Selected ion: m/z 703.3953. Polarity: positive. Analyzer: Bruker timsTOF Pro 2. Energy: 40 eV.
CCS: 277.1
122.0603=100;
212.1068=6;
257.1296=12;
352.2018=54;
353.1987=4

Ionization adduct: [2M+H]+. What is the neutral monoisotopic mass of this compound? 351.1947. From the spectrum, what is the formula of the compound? C21H25N3O2. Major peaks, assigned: 352.2018 C21H26N3O2+, 257.1296 C15H17N2O2+, 212.1068 C14H14NO+, 122.0603 C7H8NO+. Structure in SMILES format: Cc1ccn(C)c1C(=O)N1CCC(c2c[nH]c3ccc(OC)cc23)CC1. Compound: 3-[1-(1,3-dimethyl-1H-pyrrole-2-carbonyl)piperidin-4-yl]-5-methoxy-1H-indole.
